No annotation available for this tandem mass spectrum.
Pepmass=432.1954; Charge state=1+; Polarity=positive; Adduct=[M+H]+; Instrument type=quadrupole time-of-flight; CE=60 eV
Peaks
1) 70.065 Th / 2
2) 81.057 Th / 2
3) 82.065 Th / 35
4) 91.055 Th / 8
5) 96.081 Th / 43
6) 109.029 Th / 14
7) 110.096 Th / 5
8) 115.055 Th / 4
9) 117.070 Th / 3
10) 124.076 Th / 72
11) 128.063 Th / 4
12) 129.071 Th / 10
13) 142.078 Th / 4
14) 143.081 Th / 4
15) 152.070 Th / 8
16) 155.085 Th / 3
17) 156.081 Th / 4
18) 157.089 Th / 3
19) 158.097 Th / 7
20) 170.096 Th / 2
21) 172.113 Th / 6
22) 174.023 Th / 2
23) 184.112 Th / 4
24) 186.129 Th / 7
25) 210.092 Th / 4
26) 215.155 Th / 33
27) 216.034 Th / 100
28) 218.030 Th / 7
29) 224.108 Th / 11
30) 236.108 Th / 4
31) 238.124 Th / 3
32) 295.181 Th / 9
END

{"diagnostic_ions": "91.055 = benzyl/tropylium", "formula": "C22H29N3O4S", "rdbe": "10", "groups": "amide; tertiary amine; sulfonamide; benzene ring; piperidine; furan", "smiles": "C1N(C(=O)c2cc(S(=O)(=O)N(C)C)oc2C)Cc2ccccc2C12CCN(C)CC2"}
